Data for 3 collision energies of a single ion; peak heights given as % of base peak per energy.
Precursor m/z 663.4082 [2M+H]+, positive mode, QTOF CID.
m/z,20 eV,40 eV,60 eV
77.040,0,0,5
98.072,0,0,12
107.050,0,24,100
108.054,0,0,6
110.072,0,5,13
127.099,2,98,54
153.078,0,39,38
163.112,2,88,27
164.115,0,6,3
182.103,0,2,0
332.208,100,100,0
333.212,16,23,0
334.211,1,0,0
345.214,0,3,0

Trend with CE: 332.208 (C17H26N5O2+) dominant early, 107.050 (C7H7O+) dominant late.
FRAGMENTS: 332.208 C17H26N5O2+; 163.112 C11H15O+; 153.078 C6H9N4O+; 127.099 C5H11N4+; 110.072 C5H8N3+; 107.050 C7H7O+; 98.072 C4H8N3+
FORMULA: C17H25N5O2
SMILES: CCn1cnnc1CNC(=O)NCc1ccc(OCC(C)C)cc1
